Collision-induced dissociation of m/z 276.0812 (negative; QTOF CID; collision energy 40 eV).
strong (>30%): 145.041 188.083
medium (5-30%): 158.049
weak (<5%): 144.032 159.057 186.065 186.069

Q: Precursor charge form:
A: [M-H]-
Q: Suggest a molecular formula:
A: C13H15N3O2S
Q: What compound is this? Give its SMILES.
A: CSCC(=O)N(C)Cc1nc2ccccc2c(=O)[nH]1
